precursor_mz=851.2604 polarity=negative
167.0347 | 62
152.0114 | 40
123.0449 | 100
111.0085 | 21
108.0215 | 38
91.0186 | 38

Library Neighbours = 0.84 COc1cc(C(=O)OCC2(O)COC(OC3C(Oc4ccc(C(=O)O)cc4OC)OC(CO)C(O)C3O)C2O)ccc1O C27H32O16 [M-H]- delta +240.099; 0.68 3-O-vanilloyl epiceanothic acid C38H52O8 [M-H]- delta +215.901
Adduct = [M-H]-
Neutral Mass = 852.2688
Formula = C39H48O21
Precursor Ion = C39H47O21-
Fragments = 167.0347 C8H7O4-; 152.0114 C7H4O4-; 123.0449 C7H7O2-; 108.0215 C6H4O2-; 91.0186 C6H3O-
Class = Hydrolyzable tannins
Smiles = COC(=O)C1=COC(OC2OC(CO)C(O)C(O)C2O)C(=CCOC(=O)c2ccc(OC3OC(CO)C(O)C(O)C3O)c(OC)c2)C1CC(=O)OCCc1ccc(O)cc1
Instrument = Orbitrap ID-X
Collision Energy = NCE 60%
